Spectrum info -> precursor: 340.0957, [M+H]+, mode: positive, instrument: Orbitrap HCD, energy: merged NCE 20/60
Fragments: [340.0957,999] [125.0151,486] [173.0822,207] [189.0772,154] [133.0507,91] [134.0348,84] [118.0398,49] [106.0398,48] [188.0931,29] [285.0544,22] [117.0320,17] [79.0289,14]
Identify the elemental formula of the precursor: C17H15ClN5O+. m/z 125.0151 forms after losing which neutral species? C10H9N5O. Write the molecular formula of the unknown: C17H14ClN5O. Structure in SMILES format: c1cc(Cl)cc(Cc2nc(-c3ccc4nnc(CC)n4c3)no2)c1. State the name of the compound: 5-[(3-CHLOROPHENYL)METHYL]-3-{3-ETHYL-[1,2,4]TRIAZOLO[4,3-A]PYRIDIN-6-YL}-1,2,4-OXADIAZOLE.
